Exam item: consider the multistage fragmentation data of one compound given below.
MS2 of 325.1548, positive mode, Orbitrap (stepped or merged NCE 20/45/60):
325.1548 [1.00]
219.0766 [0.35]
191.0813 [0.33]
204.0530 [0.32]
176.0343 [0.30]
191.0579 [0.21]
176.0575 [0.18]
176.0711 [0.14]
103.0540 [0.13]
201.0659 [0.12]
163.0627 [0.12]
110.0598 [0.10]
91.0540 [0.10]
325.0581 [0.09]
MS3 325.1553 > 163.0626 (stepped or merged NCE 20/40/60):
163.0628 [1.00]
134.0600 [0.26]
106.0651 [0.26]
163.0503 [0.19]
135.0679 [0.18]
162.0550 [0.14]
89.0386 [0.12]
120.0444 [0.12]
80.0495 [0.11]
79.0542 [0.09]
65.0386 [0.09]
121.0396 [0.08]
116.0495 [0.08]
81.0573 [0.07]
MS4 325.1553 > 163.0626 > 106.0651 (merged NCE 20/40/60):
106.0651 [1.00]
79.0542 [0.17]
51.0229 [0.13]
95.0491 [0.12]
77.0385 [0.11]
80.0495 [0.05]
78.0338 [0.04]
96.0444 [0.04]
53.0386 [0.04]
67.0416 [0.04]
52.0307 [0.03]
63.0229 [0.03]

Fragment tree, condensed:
C19H21N2O3+ -(C10H12NO)-> C9H9NO2+ -(C2HO2)-> C7H8N+
- State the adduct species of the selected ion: [M+H]+
- Which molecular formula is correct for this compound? C19H20N2O3
- Annotation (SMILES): COc1ccc2c(c1OC)C(C)=NC(Cc1ccccc1)C(=O)N2
